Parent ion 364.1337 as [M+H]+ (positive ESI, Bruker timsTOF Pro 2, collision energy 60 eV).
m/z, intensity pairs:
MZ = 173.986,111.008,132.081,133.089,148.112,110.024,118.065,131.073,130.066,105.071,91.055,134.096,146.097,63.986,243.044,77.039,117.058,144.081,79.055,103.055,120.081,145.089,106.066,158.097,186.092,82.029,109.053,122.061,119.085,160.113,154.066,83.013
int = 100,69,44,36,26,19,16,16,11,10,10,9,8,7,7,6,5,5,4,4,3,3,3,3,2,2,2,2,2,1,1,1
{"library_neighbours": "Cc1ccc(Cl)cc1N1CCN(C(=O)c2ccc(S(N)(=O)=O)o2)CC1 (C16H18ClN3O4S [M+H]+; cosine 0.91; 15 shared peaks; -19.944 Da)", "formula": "C17H21N3O4S", "fragments": "173.986 C5H4NO4S+; 148.112 C10H14N+; 133.089 C9H11N+; 132.081 C9H10N+; 110.024 C5H4NO2+", "smiles": "Cc1cccc(N2CCN(C(=O)c3ccc(S(N)(=O)=O)o3)CC2)c1C"}
